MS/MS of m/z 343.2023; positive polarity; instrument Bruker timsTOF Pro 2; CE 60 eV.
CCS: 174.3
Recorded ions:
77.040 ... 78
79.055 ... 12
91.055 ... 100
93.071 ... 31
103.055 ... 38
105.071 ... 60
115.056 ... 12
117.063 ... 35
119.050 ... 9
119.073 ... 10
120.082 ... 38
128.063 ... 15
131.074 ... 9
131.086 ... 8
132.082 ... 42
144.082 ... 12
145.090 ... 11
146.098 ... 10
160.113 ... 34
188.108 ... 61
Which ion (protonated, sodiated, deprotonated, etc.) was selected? [M+H]+. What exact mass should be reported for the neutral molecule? 342.1943. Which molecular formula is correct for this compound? C20H26N2O3. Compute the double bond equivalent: 9. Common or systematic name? N-({4-[(2-oxopyrrolidin-1-yl)methyl]phenyl}methyl)-6-oxaspiro[2.5]octane-1-carboxamide. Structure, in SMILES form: O=C(NCc1ccc(CN2CCCC2=O)cc1)C1CC12CCOCC2.
